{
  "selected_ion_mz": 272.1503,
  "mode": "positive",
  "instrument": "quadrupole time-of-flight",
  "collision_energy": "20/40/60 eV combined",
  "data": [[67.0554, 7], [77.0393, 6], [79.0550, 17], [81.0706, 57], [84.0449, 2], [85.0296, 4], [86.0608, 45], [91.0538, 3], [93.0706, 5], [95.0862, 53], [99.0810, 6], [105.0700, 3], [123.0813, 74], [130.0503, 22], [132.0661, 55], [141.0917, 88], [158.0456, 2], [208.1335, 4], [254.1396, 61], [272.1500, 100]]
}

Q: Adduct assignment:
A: [M+H]+
Q: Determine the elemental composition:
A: C13H21NO5
Q: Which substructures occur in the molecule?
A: carboxylic acid, amide, morpholine
Q: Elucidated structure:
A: C1(C(=O)O)CN(C(=O)CCC2CCC(C)O2)CCO1
